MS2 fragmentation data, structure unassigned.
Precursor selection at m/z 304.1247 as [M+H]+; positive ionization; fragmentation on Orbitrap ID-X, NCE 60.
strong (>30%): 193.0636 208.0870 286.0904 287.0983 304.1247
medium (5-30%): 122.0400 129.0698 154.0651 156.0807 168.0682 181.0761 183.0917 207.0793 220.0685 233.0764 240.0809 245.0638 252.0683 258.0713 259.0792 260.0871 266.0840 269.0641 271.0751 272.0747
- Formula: C19H14FN3
- Propose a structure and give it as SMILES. Fc1ccc(-c2cc(-c3ccc(C)cc3)c(C#N)c(N)n2)cc1
